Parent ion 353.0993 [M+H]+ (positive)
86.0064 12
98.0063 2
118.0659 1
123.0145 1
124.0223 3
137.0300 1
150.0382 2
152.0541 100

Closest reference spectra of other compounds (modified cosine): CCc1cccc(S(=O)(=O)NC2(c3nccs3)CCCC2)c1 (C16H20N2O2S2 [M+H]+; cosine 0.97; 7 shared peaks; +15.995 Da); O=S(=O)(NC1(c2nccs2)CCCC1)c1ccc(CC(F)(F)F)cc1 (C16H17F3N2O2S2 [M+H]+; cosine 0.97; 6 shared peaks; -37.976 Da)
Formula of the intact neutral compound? C16H20N2O3S2
Which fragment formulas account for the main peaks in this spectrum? 152.0541 C8H10NS+, 124.0223 C6H6NS+, 86.0064 C3H4NS+
Precursor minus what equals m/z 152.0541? C8H11NO3S
Putative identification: 3-(methoxymethyl)-N-[1-(1,3-thiazol-2-yl)cyclopentyl]benzene-1-sulfonamide
SMILES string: COCc1cccc(S(=O)(=O)NC2(c3nccs3)CCCC2)c1
Instrument: Bruker timsTOF Pro 2
Collision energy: stepped 20/40/60 eV
CCS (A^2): 177.8
